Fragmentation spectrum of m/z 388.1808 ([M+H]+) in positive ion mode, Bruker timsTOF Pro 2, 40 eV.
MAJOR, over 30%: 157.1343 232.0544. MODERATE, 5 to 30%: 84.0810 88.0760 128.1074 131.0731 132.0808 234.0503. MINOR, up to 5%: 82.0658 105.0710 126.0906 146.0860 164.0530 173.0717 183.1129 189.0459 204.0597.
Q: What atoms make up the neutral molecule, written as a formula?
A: C19H25N5O2S
Q: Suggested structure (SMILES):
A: Cc1cc(C)cc(-c2nnc(NC(=O)N3CCC4OCCN(C)C4C3)s2)c1
